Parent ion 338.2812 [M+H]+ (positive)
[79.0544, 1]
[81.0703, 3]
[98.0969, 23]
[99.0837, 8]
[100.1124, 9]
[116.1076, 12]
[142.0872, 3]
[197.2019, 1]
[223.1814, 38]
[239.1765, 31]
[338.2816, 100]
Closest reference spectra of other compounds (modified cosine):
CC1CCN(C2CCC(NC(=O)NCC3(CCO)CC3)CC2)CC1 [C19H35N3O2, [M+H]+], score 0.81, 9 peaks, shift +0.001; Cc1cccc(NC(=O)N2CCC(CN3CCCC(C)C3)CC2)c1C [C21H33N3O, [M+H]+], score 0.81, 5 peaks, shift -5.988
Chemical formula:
C19H35N3O2
Deduce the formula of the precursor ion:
C19H36N3O2+
Degrees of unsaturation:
4
Please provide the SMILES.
CC1CCN(C2CCC(NC(=O)N3CCCC(O)C3C)CC2)CC1
Which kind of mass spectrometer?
Bruker timsTOF Pro 2
CE:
stepped 20/40/60 eV
